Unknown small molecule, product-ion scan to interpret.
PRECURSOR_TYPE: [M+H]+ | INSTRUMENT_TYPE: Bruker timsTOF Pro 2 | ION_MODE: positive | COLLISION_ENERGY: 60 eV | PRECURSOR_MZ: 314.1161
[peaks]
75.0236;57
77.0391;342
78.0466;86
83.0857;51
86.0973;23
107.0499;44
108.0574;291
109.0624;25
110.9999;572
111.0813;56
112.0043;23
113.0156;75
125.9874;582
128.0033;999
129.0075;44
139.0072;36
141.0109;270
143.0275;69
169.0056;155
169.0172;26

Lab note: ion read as [M+H]+, so M = 314.1161 - 1.0073 = 313.1088 Da.
Taking C15H20ClNO4 from the 44 candidates at 10 ppm (+2.4 ppm error, RDBE 6).
Assigned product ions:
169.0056 C8H6ClO2+, loss of C7H15NO2
143.0275 C7H8ClO+, loss of C8H13NO3
141.0109 C7H6ClO+, loss of C8H15NO3
128.0033 C6H5ClO+, loss of C9H16NO3
125.9874 C6H3ClO+, loss of C9H18NO3
113.0156 C6H6Cl+, loss of C9H15NO4
110.9999 C6H4Cl+, loss of C9H17NO4
78.0466 C6H6+, loss of C9H15ClNO4
77.0391 C6H5+, loss of C9H16ClNO4; phenyl
Possible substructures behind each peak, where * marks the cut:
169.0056 *C(=O)c1ccc(Cl)c(OC)c1
143.0275 *c1ccc(Cl)c(OC)c1
141.0109 *c1ccc(Cl)c(OC)c1
128.0033 *Oc1cc(*)ccc1Cl
The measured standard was 3-[(4-chloro-3-methoxyphenyl)formamido]-3,4-dimethylpentanoic acid (C15H20ClNO4), SMILES COc1cc(C(=O)NC(C)(CC(=O)O)C(C)C)ccc1Cl.
